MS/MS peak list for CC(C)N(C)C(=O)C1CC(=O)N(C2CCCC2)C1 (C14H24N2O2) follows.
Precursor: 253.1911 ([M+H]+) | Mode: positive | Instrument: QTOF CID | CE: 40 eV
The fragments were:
large [>30%]	86.060 [C4H8NO+], 98.097 [C6H12N+], 114.056 [C5H8NO2+]
medium [5-30%]	74.098 [C4H12N+], 84.045 [C4H6NO+], 128.108 [C7H14NO+], 143.082 [C6H11N2O2+], 156.103 [C8H14NO2+]
small [<5%]	69.071 [C5H9+], 126.055 [C6H8NO2+]
CCS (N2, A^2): 162.5
